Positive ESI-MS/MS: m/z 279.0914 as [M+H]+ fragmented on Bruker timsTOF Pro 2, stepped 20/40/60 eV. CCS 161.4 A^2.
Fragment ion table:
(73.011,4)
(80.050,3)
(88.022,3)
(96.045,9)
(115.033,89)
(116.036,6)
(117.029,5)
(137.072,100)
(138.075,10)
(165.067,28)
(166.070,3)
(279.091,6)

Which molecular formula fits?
C12H14N4O2S
Top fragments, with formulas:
165.067 C8H9N2O2+, 137.072 C7H9N2O+, 115.033 C4H7N2S+
Assigned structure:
Cc1csc(NC(=O)Cc2c(C)nc(C)[nH]c2=O)n1
